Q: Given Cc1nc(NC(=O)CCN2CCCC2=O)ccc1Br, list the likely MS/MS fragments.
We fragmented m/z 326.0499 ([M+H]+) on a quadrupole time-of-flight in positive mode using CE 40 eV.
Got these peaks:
strong (>30%): 98.0603 [C5H8NO+]
medium (5-30%): 70.0651 [C4H8N+] 140.0711 [C7H10NO2+] 169.9605 [C6H5BrN+] 186.9870 [C6H8BrN2+] 222.9872 [C9H8BrN2+] 240.9978 [C9H10BrN2O+]
weak (<5%): 198.9868 [C7H8BrN2+]
Collision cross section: 162.6
